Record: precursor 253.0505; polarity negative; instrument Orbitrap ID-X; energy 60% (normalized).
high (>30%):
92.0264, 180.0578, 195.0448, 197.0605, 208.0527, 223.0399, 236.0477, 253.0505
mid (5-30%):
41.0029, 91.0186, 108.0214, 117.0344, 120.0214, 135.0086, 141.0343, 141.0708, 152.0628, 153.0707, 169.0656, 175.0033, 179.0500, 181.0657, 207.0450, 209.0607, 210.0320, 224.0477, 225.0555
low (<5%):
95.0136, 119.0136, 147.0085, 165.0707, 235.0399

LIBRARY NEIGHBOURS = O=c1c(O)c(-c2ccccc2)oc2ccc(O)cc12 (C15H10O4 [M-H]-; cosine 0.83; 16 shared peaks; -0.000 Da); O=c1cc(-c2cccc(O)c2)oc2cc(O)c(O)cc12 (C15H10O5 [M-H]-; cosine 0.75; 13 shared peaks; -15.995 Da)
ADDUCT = [M-H]-
FORMULA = C15H10O4
PRECURSOR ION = C15H9O4-
NEUTRAL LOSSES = CO (carbon monoxide) to 225.0555
SMILES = O=c1c(O)c(-c2ccccc2)oc2cc(O)ccc12
NAME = 3,7-dihydroxyflavone
REPORTED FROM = Zuccagnia punctata
